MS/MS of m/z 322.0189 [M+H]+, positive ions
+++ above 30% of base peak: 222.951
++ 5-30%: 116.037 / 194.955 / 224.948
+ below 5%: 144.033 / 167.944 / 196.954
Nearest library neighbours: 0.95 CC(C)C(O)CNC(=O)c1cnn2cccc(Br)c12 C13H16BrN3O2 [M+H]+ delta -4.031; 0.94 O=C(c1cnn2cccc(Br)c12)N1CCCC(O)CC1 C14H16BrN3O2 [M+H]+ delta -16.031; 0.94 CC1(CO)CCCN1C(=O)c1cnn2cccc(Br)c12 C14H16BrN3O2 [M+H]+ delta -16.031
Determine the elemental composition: C13H12BrN3O2
Deduced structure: O=C(NC1C2COCC21)c1cnn2cccc(Br)c12
So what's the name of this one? 4-bromo-N-[(1R,5S,6R)-3-oxabicyclo[3.1.0]hexan-6-yl]pyrazolo[1,5-a]pyridine-3-carboxamide
Instrument: Bruker timsTOF Pro 2
Collision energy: 40 eV
CCS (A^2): 230.8
